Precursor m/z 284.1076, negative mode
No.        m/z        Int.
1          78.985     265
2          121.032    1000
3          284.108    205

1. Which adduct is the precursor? [M-H]-
2. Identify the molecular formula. C12H19N3O3S
3. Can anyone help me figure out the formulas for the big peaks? 121.032 C4H9O2S-, 78.985 CH3O2S-
4. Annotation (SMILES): CC(C)S(=O)(=O)CC(=O)Nc1c2c(nn1C)CCC2
5. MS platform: Orbitrap ID-X
6. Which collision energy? NCE 20%
